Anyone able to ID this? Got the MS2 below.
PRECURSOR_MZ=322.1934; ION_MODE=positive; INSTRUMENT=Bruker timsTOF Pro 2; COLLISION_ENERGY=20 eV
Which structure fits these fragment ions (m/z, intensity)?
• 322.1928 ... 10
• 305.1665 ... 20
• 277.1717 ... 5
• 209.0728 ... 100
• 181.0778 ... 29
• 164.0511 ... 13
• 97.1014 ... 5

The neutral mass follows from [M+H]+ as 322.1934 - 1.0073 = 321.1861 Da.
Mass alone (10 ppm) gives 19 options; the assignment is C17H24FN3O2, error +2.7 ppm, RDBE 7.
Observed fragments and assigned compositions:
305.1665 C17H22FN2O2+, loss of ammonia (H3N)
277.1717 C16H22FN2O+, loss of formamide (or NH3 + CO) (CH3NO)
209.0728 C10H10FN2O2+, loss of C7H15N
181.0778 C9H10FN2O+, loss of C8H15NO
164.0511 C9H7FNO+, loss of C8H18N2O
97.1014 C7H13+, loss of C10H12FN3O2
Result: 3-{[(cycloheptylcarbamoyl)methyl]amino}-5-fluoro-4-methylbenzamide | C17H24FN3O2 | Cc1c(F)cc(C(N)=O)cc1NCC(=O)NC1CCCCCC1
